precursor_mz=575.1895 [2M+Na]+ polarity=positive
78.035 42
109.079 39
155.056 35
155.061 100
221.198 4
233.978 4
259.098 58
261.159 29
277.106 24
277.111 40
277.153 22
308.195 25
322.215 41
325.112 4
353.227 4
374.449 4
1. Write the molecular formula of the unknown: C16H12N4O
2. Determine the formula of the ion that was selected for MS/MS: C32H24N8NaO2+
3. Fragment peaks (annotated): 259.098 C16H11N4+; 155.061 C10H7N2+; 78.035 C5H4N+
4. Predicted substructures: amide; pyridine
5. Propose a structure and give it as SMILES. O=C(Nc1ccc(-c2ccccn2)cn1)c1cccnc1
6. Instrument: Bruker timsTOF Pro 2
7. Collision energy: 60 eV
8. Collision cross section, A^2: 232.2
